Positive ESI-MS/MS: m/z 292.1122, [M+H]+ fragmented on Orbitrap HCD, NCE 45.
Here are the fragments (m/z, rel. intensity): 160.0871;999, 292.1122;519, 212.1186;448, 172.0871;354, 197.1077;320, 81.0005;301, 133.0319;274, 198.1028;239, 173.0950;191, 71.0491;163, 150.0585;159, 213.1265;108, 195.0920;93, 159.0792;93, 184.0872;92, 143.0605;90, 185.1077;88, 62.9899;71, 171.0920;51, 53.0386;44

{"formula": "C14H17N3O2S", "smiles": "Cc1ccc2ncnc(NCC3(S(C)(=O)=O)CC3)c2c1"}
